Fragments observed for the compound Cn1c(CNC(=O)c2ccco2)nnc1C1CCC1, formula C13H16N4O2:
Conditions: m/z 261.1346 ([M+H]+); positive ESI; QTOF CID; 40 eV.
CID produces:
233.104, 18 / 150.103, 10 / 138.102, 2 / 122.072, 100 / 110.072, 22 / 95.013, 39 / 68.050, 9.
